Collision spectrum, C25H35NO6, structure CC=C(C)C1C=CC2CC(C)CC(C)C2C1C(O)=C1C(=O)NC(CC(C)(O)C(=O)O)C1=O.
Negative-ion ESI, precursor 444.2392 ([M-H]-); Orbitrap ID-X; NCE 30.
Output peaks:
87.008 1.00
138.056 0.19
158.046 0.16
338.247 0.08
340.190 0.10
400.247 0.12
426.227 0.13
444.238 0.24
